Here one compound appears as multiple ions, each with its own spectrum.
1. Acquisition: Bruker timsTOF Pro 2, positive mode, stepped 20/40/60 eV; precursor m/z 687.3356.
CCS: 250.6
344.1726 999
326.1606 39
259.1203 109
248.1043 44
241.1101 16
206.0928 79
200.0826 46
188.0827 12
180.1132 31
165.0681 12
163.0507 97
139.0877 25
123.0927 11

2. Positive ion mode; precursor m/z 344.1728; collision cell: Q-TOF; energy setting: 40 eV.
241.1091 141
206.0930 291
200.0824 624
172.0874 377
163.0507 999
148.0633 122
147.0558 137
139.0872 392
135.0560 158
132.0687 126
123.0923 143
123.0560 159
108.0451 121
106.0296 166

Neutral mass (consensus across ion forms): 343.1642 from 687.3356 as [2M+H]+; 343.1655 from 344.1728 as [M+H]+
formula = C17H21N5O3
fragments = from the [M+H]+ precursor, 206.0930 C10H12N3O2+; 200.0824 C11H10N3O+; 172.0874 C10H10N3+; 163.0507 C8H7N2O2+; 139.0872 C7H11N2O+
smiles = CNC(=O)c1ccc(C(=O)N2CCOCC2c2c(C)n[nH]c2C)cn1
